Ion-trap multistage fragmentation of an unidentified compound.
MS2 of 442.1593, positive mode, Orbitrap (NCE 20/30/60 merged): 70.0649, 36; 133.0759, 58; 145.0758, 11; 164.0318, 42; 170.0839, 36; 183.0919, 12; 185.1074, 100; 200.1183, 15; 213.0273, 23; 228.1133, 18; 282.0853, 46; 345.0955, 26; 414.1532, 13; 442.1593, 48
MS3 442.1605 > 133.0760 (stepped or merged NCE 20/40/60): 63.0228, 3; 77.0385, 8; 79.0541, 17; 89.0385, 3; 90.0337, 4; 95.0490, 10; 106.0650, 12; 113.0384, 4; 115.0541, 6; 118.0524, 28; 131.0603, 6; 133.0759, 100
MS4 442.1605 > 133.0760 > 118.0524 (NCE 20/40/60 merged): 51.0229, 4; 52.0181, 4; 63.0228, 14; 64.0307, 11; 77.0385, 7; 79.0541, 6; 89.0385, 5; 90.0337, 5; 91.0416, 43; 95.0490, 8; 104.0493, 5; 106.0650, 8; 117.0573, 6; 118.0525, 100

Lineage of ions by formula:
C21H19F3N7O+ -(C13H10F3N5O)-> C8H9N2+ -(CH3)-> C7H6N2+
Which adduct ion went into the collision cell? [M+H]+. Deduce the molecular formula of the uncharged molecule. C21H18F3N7O. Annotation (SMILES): c1cc(C(F)(F)F)cnc1-n1cc(C(=O)N2CCCC2c2nc3ccc(C)cc3[nH]2)nn1.
